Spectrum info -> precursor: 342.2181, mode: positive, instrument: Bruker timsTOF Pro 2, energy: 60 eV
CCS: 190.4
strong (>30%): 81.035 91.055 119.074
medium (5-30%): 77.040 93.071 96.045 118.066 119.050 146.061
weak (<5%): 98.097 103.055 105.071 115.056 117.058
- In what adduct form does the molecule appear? [M+H]+
- Theoretical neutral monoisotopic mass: 341.2103
- Which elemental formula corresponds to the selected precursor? C20H28N3O2+
- What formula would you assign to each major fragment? 119.074 C8H9N+; 91.055 C7H7+; 81.035 C5H5O+
- Assignment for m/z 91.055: C7H7+
- What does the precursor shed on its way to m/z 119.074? C12H19N2O2
- Diagnostic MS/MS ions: 91.055 = benzyl/tropylium; 77.040 = phenyl
- Neutral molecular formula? C20H27N3O2
- Total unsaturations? 9
- Can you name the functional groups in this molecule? tertiary amine; urea; benzene ring; piperidine; furan
- Resolved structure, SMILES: CC1CCCN(Cc2ccc(CNC(=O)NCc3ccco3)cc2)C1
